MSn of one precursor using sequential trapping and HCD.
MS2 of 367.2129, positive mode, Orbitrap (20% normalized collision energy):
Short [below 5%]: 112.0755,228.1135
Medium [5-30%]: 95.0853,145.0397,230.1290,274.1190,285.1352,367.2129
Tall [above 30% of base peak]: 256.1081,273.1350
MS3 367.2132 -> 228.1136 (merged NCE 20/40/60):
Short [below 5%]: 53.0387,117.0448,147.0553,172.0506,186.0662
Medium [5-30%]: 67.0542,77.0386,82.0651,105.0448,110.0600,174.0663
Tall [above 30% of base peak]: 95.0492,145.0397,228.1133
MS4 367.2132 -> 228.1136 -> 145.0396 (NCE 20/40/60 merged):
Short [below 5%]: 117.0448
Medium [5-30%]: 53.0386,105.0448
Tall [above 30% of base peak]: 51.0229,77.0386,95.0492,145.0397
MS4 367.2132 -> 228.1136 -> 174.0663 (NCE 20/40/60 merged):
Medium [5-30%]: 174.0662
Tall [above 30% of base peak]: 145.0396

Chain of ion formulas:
C21H27N4O2+ -(C8H13NO)-> C13H14N3O+ -(C5H9N)-> C8H5N2O+
C21H27N4O2+ -(C8H13NO)-> C13H14N3O+ -(C4H6)-> C9H8N3O+
Which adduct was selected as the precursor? [M+H]+. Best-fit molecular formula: C21H26N4O2. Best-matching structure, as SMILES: O=C(NCCC1=CCCC1)N1CCC(c2nc(-c3ccccc3)no2)CC1.
